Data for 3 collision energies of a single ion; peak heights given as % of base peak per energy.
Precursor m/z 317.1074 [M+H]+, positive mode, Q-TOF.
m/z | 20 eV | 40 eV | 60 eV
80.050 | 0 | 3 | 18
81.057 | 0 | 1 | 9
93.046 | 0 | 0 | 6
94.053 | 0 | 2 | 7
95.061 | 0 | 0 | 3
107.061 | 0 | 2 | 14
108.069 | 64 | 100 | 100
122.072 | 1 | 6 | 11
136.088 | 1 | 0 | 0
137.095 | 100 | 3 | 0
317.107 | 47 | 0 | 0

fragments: 122.072 C6H8N3+; 108.069 C6H8N2+; 107.061 C6H7N2+; 80.050 C5H6N+
formula: C15H16N4O2S
smiles: CN(C)c1ncccc1NS(=O)(=O)c1ccc(CC#N)cc1
